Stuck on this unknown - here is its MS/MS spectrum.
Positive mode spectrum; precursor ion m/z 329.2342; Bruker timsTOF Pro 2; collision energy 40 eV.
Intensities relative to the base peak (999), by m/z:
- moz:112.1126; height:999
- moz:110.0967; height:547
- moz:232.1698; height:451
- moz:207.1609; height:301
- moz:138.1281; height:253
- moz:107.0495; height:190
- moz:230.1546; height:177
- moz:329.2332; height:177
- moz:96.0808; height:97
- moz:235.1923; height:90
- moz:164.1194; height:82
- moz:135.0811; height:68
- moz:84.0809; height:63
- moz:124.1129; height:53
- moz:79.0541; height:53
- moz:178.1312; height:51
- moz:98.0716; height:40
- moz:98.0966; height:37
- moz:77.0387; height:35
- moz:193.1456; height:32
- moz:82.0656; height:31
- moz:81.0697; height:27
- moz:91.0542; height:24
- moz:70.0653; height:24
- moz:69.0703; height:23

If [M+H]+ is correct, the neutral compound is 329.2342 - 1.0073 = 328.2269 Da.
13 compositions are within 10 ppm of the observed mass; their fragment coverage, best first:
C19H28N4O +1.9 ppm, 99%
C12H25FN10 +6.6 ppm, 99%
C16H29FN4O2 -1.6 ppm, 82%
C17H33N2O2P -3.2 ppm, 82%
Tie-break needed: C19H28N4O = C12H25FN10 on fragment coverage. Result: C19H28N4O (+1.9 ppm, RDBE 8).
Interpreting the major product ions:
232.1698 C15H22NO+, loss of C4H7N3
207.1609 C11H19N4+, loss of C8H10O
138.1281 C9H16N+, loss of C10H13N3O
112.1126 C7H14N+, loss of C12H15N3O
110.0967 C7H12N+, loss of C12H17N3O
Q: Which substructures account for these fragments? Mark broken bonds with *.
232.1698 *CC1CCCN(CCCOc2ccccc2)C1
207.1609 *CN1CCCC(Cn2nc(C)nc2C)C1
138.1281 *CCCN1CCCC(C*)C1
Conclusion: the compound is C1CCC(Cn2nc(C)nc2C)CN1CCCOc1ccccc1, formula C19H28N4O.
